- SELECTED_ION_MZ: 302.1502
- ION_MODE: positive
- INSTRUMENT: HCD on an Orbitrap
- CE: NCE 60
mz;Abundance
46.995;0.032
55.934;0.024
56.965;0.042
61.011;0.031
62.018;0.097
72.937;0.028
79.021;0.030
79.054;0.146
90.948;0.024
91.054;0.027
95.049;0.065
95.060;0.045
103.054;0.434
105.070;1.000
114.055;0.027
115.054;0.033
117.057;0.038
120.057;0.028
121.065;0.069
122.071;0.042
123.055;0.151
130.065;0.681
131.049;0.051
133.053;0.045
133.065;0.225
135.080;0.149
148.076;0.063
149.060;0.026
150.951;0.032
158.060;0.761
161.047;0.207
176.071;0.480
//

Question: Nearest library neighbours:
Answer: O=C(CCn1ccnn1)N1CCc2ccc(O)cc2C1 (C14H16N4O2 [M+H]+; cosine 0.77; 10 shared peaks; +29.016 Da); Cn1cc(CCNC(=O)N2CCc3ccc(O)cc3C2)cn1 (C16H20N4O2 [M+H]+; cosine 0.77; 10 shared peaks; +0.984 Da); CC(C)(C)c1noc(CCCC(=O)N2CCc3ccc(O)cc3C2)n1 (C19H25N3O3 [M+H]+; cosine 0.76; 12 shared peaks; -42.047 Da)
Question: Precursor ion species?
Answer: [M+H]+
Question: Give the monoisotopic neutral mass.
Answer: 301.1426
Question: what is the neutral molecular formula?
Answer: C16H19N3O3
Question: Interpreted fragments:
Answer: 158.060 C10H8NO+, 130.065 C9H8N+, 105.070 C8H9+
Question: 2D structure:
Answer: CCc1onc(C)c1NC(=O)N1CCc2ccc(O)cc2C1
